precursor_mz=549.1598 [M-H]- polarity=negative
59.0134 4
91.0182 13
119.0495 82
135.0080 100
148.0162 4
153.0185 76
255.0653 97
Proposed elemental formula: C26H30O13. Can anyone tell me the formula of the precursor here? C26H29O13-. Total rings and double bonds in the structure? 12. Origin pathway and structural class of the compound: Shikimates and Phenylpropanoids > Flavonoids. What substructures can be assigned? ketone, phenol, alcohol, glycoside, benzene ring. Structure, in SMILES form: O=C1CC(c2ccc(OC3OC(CO)C(O)C(O)C3OC3OCC(O)(CO)C3O)cc2)Oc2cc(O)ccc21. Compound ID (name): Liquiritin apioside. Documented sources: Glycyrrhiza uralensis, Glycyrrhiza glabra, Glycyrrhiza inflata and 1 more. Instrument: Orbitrap ID-X. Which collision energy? NCE 60.
